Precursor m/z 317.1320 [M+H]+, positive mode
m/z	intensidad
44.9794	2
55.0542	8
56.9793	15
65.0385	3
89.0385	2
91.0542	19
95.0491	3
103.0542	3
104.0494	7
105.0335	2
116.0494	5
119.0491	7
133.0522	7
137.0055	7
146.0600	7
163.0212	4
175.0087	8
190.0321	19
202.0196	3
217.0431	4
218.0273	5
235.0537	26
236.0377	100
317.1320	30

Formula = C17H20N2O2S
Fragments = 235.0537 C11H11N2O2S+; 218.0273 C11H8NO2S+; 217.0431 C11H9N2OS+; 190.0321 C10H8NOS+; 175.0087 C9H5NOS+; 95.0491 C6H7O+; 91.0542 C7H7+; 55.0542 C4H7+
Smiles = O(C)c1ccccc1-c1nc(C(=O)NC2CCCCC2)cs1
Instrument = Orbitrap ID-X, MSn scans merged into one pseudo-MS2
Collision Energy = NCE 20/30/40/60 merged
